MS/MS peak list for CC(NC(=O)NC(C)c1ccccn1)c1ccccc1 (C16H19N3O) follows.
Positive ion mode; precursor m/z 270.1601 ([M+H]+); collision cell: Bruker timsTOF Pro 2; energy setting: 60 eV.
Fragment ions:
High: m/z 106.066,78.034
Mid: m/z 105.070,103.055,79.054,77.039
Collision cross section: 161.3
